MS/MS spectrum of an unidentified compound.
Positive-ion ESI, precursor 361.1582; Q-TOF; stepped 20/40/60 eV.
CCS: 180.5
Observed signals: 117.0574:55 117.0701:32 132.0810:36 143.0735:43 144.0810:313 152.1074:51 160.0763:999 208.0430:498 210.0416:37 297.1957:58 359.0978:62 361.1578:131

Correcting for [M+H]+, the parent compound comes out at 361.1582 - 1.0073 = 360.1509 Da.
84 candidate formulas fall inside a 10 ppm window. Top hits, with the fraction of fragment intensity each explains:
C19H24N2O3S +0.4 ppm, 97%
C16H25FN2O4S -2.7 ppm, 95%
C13H25N6O2PS +3.3 ppm, 95%
Since C19H24N2O3S explains more fragment intensity than any rival, it was chosen (+0.4 ppm, RDBE 9).
Main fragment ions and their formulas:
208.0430 C10H10NO2S+, loss of C9H15NO
152.1074 C9H14NO+, loss of C10H11NO2S
144.0810 C10H10N+, loss of C9H15NO3S
143.0735 C10H9N+, loss of C9H16NO3S
132.0810 C9H10N+, loss of C10H15NO3S
117.0701 C9H9+, loss of C10H16N2O3S
117.0574 C8H7N+, loss of C11H18NO3S
Fragment-to-structure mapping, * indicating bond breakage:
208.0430 *S(=O)(=O)c1c(C)n(C)c2ccccc12
152.1074 *N1CC2(CCCO2)C1C1CC1
144.0810 *c1c(C)n(C)c2ccccc12
143.0735 *c1c(C)n(C)c2ccccc12
It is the C19H24N2O3S compound drawn as Cc1c(S(=O)(=O)N2CC3(CCCO3)C2C2CC2)c2ccccc2n1C.
